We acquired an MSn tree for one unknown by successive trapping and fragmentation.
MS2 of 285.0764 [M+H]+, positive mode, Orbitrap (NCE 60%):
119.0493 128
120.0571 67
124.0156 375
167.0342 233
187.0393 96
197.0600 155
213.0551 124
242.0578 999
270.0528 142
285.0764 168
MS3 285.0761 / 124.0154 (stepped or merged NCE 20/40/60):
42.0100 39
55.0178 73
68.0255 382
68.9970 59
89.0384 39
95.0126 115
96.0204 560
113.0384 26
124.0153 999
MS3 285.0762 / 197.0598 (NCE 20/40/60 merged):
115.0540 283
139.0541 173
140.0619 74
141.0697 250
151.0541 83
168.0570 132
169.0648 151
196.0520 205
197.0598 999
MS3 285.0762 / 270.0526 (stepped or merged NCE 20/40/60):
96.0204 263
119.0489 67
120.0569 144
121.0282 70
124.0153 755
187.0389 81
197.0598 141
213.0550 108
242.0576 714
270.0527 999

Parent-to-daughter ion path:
C16H13O5+, minus CH3 gives C15H10O5+
formula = C16H12O5
np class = Shikimates and Phenylpropanoids; Flavonoids; Flavones
name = Genkwanin
smiles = COc1cc(O)c2c(=O)cc(-c3ccc(O)cc3)oc2c1
